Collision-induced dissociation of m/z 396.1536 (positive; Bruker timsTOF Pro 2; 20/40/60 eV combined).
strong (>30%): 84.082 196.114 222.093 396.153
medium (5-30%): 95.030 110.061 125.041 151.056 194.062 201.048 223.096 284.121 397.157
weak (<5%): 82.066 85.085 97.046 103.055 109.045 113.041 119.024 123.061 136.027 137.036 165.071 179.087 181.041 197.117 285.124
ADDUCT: [M+H]+
NEUTRAL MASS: 395.1457
FORMULA: C19H20F3N3O3
SMILES: O=C(Nc1cccnc1OCC(F)F)N1CCC(Oc2ccc(F)cc2)CC1
